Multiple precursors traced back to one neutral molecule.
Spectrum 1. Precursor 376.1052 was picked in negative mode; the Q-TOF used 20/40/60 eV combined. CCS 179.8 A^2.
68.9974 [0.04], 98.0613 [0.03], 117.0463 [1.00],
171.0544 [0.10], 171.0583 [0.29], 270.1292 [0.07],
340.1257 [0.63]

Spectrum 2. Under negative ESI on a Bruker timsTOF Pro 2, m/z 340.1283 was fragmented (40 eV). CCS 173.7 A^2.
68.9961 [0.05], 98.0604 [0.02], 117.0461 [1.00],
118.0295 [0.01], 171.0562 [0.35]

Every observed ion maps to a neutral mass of 341.1358 from 376.1052 as [M+Cl]-; 341.1356 from 340.1283 as [M-H]-.
Q: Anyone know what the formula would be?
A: C16H18F3N3O2
Q: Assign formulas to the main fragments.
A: from the [M-H]- precursor, 171.0562 C10H7N2O-, 117.0461 C7H5N2-, 68.9961 CF3-
Q: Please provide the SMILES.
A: N#Cc1ccc(NC(=O)CCN2CCCC2C(O)C(F)(F)F)cc1
